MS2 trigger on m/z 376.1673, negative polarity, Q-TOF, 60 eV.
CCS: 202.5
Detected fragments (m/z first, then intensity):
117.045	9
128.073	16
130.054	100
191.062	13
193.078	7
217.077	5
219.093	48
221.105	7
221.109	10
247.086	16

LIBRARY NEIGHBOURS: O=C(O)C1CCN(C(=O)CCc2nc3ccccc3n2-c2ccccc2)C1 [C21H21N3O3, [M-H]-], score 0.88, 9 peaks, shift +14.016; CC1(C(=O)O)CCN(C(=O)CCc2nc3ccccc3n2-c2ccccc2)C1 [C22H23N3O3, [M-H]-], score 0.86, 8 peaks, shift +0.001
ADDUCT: [M-H]-
CANDIDATE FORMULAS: C15H29ClN5O2P (-0.4 ppm), C22H23N3O3 (+1.7 ppm), C11H26ClF2N7O3 (-2.1 ppm); 74 CHNOPSFCl formulas within 10 ppm
FORMULA: C22H23N3O3
SMILES: O=C(O)C1CCCN(C(=O)CCc2nc3ccccc3n2-c2ccccc2)C1
